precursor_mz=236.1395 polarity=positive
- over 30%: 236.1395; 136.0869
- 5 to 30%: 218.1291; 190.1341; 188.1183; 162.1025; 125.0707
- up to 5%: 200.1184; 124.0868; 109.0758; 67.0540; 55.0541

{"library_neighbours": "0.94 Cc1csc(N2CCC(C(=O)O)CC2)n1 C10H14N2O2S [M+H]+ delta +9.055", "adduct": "[M+H]+", "formula": "C12H17N3O2", "fragments": "190.1341 C11H16N3+; 162.1025 C9H12N3+; 136.0869 C7H10N3+", "smiles": "Cc1cc(C)nc(N2CCC(C(=O)O)CC2)n1", "instrument": "Orbitrap ID-X", "collision_energy": "NCE 20/45/60 merged"}
